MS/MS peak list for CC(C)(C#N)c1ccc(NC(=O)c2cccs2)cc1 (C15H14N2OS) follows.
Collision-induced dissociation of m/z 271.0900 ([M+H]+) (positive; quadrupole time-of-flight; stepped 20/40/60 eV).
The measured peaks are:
[271.0904,9] C15H15N2OS+
[244.0802,97] C14H14NOS+
[135.0809,10]
[110.9903,100] C5H3OS+
[107.0496,2]
[82.9952,5] C4H3S+
